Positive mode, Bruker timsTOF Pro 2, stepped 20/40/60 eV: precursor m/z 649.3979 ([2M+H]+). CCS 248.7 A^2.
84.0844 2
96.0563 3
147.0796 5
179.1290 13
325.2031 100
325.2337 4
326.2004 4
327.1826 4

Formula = C19H24N4O
Precursor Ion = C38H49N8O2+
Smiles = O=C(CCCc1ccccc1)N1CCC(Nc2cccnn2)CC1
